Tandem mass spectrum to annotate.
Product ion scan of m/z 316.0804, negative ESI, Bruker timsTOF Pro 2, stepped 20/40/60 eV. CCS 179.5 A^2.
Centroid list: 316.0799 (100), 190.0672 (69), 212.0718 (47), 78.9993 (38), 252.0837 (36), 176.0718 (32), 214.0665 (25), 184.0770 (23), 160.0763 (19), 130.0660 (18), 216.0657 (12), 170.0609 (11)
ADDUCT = [M-H]-
FORMULA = C14H14F3NO4
GROUPS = carboxylic acid; amide; benzene ring; trifluoromethyl
SMILES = O=C(O)C1Cc2ccccc2CN1C(=O)COCC(F)(F)F
